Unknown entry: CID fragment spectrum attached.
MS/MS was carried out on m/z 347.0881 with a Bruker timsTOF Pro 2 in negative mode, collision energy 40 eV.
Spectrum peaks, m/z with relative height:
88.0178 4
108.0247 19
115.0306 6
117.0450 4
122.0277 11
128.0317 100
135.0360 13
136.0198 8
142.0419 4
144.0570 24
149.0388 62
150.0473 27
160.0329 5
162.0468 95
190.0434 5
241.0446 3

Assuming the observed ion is [M-H]-, M is 347.0881 + 1.0073 = 348.0954 Da.
How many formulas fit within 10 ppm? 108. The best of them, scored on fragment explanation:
C17H15ClF2N4 +0.1 ppm, 100%
C18H21O3PS +1.4 ppm, 99%
C15H11F3N6O +2.1 ppm, 100%
C17H17FN2O3S +2.8 ppm, 100%
C17H20N2O2S2 -3.6 ppm, 100%
NOTE: C15H11F3N6O and C17H15ClF2N4 tie on coverage -> reporting C15H11F3N6O (+2.1 ppm, RDBE 12)
Assigned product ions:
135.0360 C7H4FN2-, loss of C8H6F2N4O
128.0317 C6H4F2N-, loss of C9H6FN5O
108.0247 C6H3FN-, loss of C9H7F2N5O
88.0178 C6H2N-, loss of C9H8F3N5O
Cleavage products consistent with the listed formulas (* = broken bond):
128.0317 *Nc1cc(F)ccc1F
Result: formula C15H11F3N6O, SMILES O=C(CNc1cc(-n2cnnn2)ccc1F)Nc1cc(F)ccc1F
